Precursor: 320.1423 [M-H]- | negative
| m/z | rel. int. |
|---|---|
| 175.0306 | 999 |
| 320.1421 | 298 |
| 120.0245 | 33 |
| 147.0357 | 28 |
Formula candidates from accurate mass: C16H20FN3O3 (+2.2 ppm), C12H24F4NO2P (+4.7 ppm), C14H20ClN7 (+8.4 ppm); 34 CHNOPSFCl formulas within 10 ppm
From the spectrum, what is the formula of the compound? C16H20FN3O3
For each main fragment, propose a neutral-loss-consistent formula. 120.0245 C7H3FN-
Putative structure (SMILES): O(CC)CC1CN(C(=O)NCc2ccc(C#N)c(F)c2)CCO1
Which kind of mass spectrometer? Bruker timsTOF Pro 2
Energy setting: 20 eV
CCS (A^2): 180.5
